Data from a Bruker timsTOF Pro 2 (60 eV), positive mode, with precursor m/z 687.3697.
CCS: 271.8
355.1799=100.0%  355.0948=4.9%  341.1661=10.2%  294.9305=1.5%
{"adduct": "[2M+Na]+", "formula": "C19H25FN2O2"}
